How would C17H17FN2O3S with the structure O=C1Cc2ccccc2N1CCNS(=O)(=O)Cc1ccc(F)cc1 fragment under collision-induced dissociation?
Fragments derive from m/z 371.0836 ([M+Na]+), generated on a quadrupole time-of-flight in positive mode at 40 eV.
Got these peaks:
79.0550 / 4, 100.0745 / 5, 109.0455 / 100 <C7H6F+>, 132.0825 / 7, 145.0752 / 4, 172.0847 / 4, 172.0888 / 4, 182.0744 / 6, 205.0949 / 8, 219.1099 / 7, 230.0727 / 5, 233.0930 / 7
Ion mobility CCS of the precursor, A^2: 185.9
